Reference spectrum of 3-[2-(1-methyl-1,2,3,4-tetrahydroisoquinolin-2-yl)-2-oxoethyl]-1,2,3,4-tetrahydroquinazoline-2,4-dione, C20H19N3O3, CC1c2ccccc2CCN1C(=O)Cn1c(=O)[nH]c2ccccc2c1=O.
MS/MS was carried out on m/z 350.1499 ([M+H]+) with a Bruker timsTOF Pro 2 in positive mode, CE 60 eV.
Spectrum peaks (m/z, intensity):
90.0341:13 91.0546:3 131.0862:6 146.0244:100 175.0512:2
